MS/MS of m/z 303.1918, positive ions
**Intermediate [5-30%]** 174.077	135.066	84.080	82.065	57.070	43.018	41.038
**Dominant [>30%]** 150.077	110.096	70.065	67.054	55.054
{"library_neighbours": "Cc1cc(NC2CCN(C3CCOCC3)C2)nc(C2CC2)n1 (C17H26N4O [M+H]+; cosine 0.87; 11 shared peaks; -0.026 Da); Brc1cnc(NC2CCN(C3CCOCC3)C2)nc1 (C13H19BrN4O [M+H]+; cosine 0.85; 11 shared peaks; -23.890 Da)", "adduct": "[M+H]+", "neutral_mass": "302.1855", "formula": "C15H22N6O", "diagnostic_ions": "70.065 = pyrrolinium (proline/pyrrolidine immonium); 57.070 = butyl cation", "smiles": "Cc1cc(NC2CCN(C3CCOCC3)C2)n2ncnc2n1", "name": "N-{5-methyl-[1,2,4]triazolo[1,5-a]pyrimidin-7-yl}-1-(oxan-4-yl)pyrrolidin-3-amine", "instrument": "Orbitrap ID-X", "collision_energy": "60% (normalized)"}
